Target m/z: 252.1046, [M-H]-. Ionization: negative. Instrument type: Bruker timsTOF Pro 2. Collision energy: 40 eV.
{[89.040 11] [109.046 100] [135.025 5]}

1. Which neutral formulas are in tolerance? C13H16FNO3 (+1.8 ppm), C10H21Cl2N3 (+2.5 ppm), C8H17ClFN5O (+5.2 ppm), C13H19NO2S (-7.0 ppm), C6H19N7S2 (-9.7 ppm); 16 CHNOPSFCl formulas within 10 ppm
2. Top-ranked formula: C13H16FNO3
3. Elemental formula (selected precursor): C13H15FNO3-
4. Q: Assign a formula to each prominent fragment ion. 135.025 C8H4FO-; 109.046 C7H6F-; 89.040 C7H5-
5. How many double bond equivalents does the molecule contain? 6
6. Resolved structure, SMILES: O=C(Cc1cccc(F)c1)NC1(CO)CCOC1
7. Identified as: 2-(3-fluorophenyl)-N-[3-(hydroxymethyl)oxolan-3-yl]acetamide
